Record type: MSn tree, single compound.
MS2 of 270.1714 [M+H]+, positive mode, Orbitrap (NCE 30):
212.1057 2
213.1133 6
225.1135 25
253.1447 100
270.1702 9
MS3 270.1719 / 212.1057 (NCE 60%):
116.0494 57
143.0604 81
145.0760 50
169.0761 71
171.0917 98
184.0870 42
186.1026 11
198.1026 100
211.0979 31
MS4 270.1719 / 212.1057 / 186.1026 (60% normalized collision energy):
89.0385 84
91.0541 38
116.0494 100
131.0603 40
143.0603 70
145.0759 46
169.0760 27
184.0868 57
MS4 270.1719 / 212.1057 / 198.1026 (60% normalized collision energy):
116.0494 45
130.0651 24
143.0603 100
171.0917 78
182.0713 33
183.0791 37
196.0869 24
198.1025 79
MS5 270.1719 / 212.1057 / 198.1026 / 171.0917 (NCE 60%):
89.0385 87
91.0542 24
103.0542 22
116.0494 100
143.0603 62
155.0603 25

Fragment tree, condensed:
C15H20N5+, minus C3H8N gives C12H12N4+, minus CN gives C11H12N3+
C15H20N5+, minus C3H8N gives C12H12N4+, minus N gives C12H12N3+, minus CHN gives C11H11N2+
{"formula": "C15H19N5", "smiles": "c12ccc(C)cc1n1c(C)cnc1c(NCCCN)n2"}
